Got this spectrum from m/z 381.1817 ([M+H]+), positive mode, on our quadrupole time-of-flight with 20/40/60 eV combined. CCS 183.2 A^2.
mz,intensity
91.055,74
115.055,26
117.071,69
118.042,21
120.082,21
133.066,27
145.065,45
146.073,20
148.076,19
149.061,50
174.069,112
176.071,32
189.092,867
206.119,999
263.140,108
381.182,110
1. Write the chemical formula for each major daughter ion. 263.140 C14H19N2O3+; 206.119 C12H16NO2+; 189.092 C12H13O2+; 174.069 C11H10O2+; 91.055 C7H7+
2. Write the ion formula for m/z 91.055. C7H7+
3. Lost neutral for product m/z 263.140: C8H6O
4. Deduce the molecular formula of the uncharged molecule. C22H24N2O4
5. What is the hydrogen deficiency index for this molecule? 12
6. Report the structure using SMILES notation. O=C(Cc1ccccc1)NCC(=O)N1CCCC1c1cccc2c1OCCO2
